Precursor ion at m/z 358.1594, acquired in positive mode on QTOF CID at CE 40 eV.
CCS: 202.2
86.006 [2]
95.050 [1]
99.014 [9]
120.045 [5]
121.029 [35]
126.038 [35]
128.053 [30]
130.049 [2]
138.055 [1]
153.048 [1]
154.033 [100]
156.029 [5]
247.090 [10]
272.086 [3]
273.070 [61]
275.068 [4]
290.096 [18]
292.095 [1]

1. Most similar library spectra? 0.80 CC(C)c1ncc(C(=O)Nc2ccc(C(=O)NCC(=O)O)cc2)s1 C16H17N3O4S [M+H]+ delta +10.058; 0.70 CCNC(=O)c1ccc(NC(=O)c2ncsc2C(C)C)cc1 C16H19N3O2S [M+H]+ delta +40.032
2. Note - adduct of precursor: [M+H]+
3. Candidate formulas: C13H22F3N3O5 (+2.7 ppm), C19H23N3O2S (+2.9 ppm), C24H23NS (-8.4 ppm); 65 CHNOPSFCl formulas within 10 ppm
4. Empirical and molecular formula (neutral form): C19H23N3O2S
5. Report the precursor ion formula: C19H24N3O2S+
6. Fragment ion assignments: 290.096 C14H16N3O2S+, 273.070 C14H13N2O2S+, 247.090 C13H15N2OS+, 154.033 C7H8NOS+, 128.053 C6H10NS+, 126.038 C6H8NS+, 120.045 C7H6NO+, 99.014 C4H5NS+
7. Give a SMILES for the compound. CCCc1ncc(C(=O)Nc2ccc(C(=O)NC3CCCC3)cc2)s1
